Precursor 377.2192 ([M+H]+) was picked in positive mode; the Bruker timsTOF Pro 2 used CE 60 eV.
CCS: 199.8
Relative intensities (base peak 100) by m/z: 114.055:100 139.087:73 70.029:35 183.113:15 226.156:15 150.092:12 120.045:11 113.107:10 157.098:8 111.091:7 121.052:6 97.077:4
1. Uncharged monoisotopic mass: 376.2111
2. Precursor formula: C19H29N4O4+
3. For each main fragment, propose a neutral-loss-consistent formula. 226.156 C11H20N3O2+; 183.113 C9H15N2O2+; 139.087 C7H11N2O+; 114.055 C5H8NO2+; 70.029 C3H4NO+
4. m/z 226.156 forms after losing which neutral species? C8H9NO2
5. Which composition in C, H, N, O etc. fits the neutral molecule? C19H28N4O4
6. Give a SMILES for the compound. COc1ccccc1NC(=O)C(C)N1CCN(C(=O)N2CCOCC2)CC1
7. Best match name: N-(2-methoxyphenyl)-2-[4-(morpholine-4-carbonyl)piperazin-1-yl]propanamide
